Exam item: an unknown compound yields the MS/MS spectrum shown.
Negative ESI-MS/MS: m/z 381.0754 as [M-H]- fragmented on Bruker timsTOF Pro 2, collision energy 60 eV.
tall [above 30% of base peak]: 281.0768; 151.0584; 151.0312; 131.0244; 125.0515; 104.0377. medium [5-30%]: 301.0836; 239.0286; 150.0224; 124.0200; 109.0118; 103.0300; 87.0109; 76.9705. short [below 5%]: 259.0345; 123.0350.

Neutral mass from [M-H]-: 381.0754 + 1.0073 = 382.0827 Da.
187 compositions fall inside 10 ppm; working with C17H19FN2O3S2 (+1.5 ppm; RDBE 9).
Peak-by-peak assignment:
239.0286 C13H7N2OS-, loss of C4H11FO2S
151.0584 C9H11S-, loss of C8H7FN2O3S
151.0312 C7H4FN2O-, loss of C10H14O2S2
131.0244 C7H3N2O-, loss of C10H15FO2S2
125.0515 C6H6FN2-, loss of C11H12O3S2
109.0118 C6H5S-, loss of C11H13FN2O3S
104.0377 C6H4N2-, loss of C11H14FO3S2
103.0300 C6H3N2-, loss of C11H15FO3S2
76.9705 CHO2S-, loss of C16H17FN2OS
Fragment-to-structure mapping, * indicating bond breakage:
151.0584 *c1cc2c(s1)CCC(C)C2
151.0312 *Nc1cc(NC(*)=O)ccc1F
125.0515 *Nc1ccc(F)c(N*)c1
76.9705 *S(C)(=O)=O
Correct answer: CC1CCc2sc(C(=O)Nc3ccc(F)c(NS(C)(=O)=O)c3)cc2C1 with formula C17H19FN2O3S2
